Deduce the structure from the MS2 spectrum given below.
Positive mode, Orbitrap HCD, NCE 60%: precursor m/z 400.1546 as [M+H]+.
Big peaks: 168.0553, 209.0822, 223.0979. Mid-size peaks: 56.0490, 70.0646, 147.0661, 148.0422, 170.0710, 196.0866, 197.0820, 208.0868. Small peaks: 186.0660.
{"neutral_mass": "399.1477", "precursor_ion": "C18H22N7O2S+", "fragments": "148.0422 C5H10NO2S+, 70.0646 C4H8N+, 56.0490 C3H6N+", "formula": "C18H21N7O2S", "rdbe": "12", "groups": "aniline nitrogen; sulfonamide; benzene ring; pyrimidine", "smiles": "CN(CC1CN(c2ncnc3c2nnn3-c2ccccc2)C1)S(=O)(=O)C1CC1", "name": "N-methyl-N-[(1-{3-phenyl-3H-[1,2,3]triazolo[4,5-d]pyrimidin-7-yl}azetidin-3-yl)methyl]cyclopropanesulfonamide"}
